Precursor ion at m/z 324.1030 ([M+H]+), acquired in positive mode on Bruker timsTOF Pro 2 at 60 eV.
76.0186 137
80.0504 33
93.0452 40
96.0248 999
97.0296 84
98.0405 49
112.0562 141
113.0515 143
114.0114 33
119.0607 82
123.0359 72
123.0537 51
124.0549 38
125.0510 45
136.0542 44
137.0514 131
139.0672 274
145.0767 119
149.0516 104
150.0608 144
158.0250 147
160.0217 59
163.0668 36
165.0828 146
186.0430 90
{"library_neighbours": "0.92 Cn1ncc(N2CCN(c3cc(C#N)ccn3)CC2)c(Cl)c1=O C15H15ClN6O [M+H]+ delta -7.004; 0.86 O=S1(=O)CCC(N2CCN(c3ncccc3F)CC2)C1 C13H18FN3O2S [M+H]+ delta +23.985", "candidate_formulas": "C14H15ClFN5O (+2.5 ppm), C8H17ClF3N5O3 (-4.6 ppm), C12H19F2N3OS2 (+6.1 ppm), C9H18ClN7O2S (+8.1 ppm), C11H15F2N3O6 (+8.8 ppm); 62 CHNOPSFCl formulas within 10 ppm", "formula": "C14H15ClFN5O", "precursor_ion": "C14H16ClFN5O+", "smiles": "Cn1ncc(N2CCN(c3ncccc3F)CC2)c(Cl)c1=O"}
